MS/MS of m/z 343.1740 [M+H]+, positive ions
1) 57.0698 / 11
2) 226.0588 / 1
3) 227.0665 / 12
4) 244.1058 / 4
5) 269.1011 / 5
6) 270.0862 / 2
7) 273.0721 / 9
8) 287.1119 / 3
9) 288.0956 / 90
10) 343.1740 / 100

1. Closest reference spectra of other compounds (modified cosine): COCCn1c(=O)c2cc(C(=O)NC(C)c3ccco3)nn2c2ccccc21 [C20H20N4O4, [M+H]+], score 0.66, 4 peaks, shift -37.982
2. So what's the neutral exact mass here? 342.1667
3. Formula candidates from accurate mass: C16H21F3N4O (-0.1 ppm), C10H23FN6O6 (+1.2 ppm), C11H19FN10O2 (-2.7 ppm); 26 CHNOPSFCl formulas within 5 ppm
4. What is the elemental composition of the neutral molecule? C16H21F3N4O
5. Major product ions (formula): 269.1011 C12H12F3N4+, 244.1058 C11H13F3N3+, 57.0698 C4H9+
6. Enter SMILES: n1c(C(=O)NCC(C)C)cc2nc(C(C)(C)C)cc(C(F)(F)F)n12
7. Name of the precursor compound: 5-tert-butyl-N-(2-methylpropyl)-7-(trifluoromethyl)pyrazolo[1,5-a]pyrimidine-2-carboxamide
8. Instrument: Orbitrap ID-X
9. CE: NCE 20/45/60 merged
